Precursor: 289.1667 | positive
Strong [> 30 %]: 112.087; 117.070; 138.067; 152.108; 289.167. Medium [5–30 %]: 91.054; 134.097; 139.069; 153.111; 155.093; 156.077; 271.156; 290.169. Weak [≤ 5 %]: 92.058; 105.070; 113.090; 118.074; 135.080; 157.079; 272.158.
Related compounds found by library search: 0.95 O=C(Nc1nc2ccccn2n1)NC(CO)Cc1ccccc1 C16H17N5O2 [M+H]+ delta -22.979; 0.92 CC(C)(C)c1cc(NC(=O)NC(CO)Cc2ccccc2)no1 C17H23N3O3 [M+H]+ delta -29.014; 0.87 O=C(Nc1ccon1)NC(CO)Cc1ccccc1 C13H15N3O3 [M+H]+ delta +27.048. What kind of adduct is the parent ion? [M+H]+. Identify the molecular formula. C15H20N4O2. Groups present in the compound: alcohol; urea; benzene ring; pyrazole. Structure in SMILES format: Cc1cc(NC(=O)NC(CO)Cc2ccccc2)nn1C. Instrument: Bruker timsTOF Pro 2. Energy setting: 20 eV. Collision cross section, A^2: 170.4.
